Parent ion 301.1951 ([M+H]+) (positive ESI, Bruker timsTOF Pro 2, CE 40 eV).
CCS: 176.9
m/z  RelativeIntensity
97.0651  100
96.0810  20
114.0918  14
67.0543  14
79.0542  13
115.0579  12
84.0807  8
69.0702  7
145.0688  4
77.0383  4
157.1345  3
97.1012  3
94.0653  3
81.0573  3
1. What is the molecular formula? C15H28N2O2S
2. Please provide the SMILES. CSC1(CNC(=O)NCC2(C)CCCC2)CCOCC1
